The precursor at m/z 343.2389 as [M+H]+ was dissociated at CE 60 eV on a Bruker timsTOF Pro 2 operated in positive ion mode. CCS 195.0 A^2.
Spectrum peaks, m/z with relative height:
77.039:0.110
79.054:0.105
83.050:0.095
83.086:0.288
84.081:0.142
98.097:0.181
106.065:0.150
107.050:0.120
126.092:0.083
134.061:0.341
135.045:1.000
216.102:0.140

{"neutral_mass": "342.2307", "candidate_formulas": "C12H32FN6O2P (+2.3 ppm), C21H30N2O2 (+2.6 ppm), C20H35ClO2 (-2.7 ppm), C18H31F5 (-8.7 ppm); 21 CHNOPSFCl formulas within 10 ppm", "formula": "C21H30N2O2", "precursor_ion": "C21H31N2O2+", "fragments": "134.061 C8H8NO+; 106.065 C7H8N+; 98.097 C6H12N+; 84.081 C5H10N+; 83.086 C6H11+", "diagnostic_ions": "84.081 = tetrahydropyridinium (piperidine type); 77.039 = phenyl", "groups": "amide, benzene ring, piperidine", "smiles": "CCC1(C(=O)Nc2ccc(C(=O)N3CCCC(C)C3)cc2C)CCC1"}
